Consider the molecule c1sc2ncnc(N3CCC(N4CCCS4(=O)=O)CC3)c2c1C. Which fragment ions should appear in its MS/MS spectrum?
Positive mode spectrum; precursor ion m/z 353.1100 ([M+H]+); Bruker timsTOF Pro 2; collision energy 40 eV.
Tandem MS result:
178.0442: 0.11
191.0519: 0.04
192.0591: 0.04
204.0599: 0.02
232.0910: 0.08
233.0966: 0.04
261.1176: 1.00
353.1106: 0.26
